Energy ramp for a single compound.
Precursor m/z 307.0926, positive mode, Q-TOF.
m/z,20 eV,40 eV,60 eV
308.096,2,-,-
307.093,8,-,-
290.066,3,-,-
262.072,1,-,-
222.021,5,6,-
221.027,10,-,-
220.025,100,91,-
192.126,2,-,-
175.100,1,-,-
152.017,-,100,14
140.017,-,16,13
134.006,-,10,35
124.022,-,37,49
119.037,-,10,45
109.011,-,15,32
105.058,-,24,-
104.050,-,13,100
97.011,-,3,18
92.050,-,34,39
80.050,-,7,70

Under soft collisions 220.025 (C8H8F2NO2S+) leads; under hard collisions 104.050 (C7H6N+) leads.
Question: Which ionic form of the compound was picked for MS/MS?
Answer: [M+H]+
Question: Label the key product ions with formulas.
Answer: 220.025 C8H8F2NO2S+, 152.017 C7H6NOS+, 140.017 C6H6NOS+, 124.022 C6H6NS+, 105.058 C7H7N+, 104.050 C7H6N+, 92.050 C6H6N+, 80.050 C5H6N+
Question: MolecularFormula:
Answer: C12H16F2N2O3S
Question: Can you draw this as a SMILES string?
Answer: CC(C)(CNc1ccccc1S(=O)(=O)C(F)F)C(N)=O
Question: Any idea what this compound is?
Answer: 3-[(2-difluoromethanesulfonylphenyl)amino]-2,2-dimethylpropanamide
